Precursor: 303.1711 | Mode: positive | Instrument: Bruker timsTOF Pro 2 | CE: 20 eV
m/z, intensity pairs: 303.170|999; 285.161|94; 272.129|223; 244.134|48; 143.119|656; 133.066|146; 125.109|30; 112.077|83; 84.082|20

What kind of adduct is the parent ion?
[M+H]+
So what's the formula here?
C17H22N2O3
Compound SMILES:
CNC(=O)C1CCCN(C(=O)Cc2ccc3c(c2)CCO3)C1
